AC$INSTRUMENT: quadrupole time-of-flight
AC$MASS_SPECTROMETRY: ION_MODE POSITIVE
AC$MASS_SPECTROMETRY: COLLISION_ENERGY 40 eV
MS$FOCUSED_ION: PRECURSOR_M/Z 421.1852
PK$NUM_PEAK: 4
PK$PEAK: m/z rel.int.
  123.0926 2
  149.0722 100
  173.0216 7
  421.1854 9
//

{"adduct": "[M+H]+", "neutral_mass": "420.1773", "formula": "C21H23F3N4O2", "smiles": "c1(C(=O)N2CCC(NC(=O)c3cnc4n3CCCC4)CC2)ccccc1C(F)(F)F"}
